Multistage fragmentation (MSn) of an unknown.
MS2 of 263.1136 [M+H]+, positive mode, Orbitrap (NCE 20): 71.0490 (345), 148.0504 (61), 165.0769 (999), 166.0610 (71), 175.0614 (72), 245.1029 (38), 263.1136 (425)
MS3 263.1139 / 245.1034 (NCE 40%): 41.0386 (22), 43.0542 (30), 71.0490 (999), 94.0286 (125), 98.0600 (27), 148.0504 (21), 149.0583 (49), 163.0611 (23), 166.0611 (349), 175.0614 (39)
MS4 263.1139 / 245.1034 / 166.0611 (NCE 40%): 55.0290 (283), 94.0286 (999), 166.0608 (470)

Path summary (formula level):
C12H15N4O3+, minus H2O gives C12H13N4O2+, minus C5H5N gives C7H8N3O2+
Provide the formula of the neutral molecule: C12H14N4O3
SMILES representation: O=C(NCc1nc(-c2ccco2)n[nH]1)C1CCCO1
